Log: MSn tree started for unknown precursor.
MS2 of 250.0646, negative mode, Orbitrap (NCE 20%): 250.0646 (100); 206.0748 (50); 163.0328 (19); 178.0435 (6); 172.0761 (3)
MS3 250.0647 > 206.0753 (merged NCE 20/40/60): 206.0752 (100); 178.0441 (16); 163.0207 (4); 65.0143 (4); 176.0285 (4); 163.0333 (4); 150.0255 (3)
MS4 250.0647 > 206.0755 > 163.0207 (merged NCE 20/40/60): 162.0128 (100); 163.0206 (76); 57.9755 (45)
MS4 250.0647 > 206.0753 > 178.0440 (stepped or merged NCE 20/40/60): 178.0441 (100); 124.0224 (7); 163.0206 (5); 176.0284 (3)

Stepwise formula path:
C11H12N3O2S- -(CO2)-> C10H12N3S- -(C3H7)-> C7H5N3S-
C11H12N3O2S- -(CO2)-> C10H12N3S- -(C2H4)-> C8H8N3S-
ADDUCT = [M-H]-
FORMULA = C11H13N3O2S
SMILES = Cc1sc2ncnc(NC(C)C(=O)O)c2c1C
NAME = 2-(5,6-Dimethyl-thieno[2,3-d]pyrimidin-4-ylamino)-propionic acid
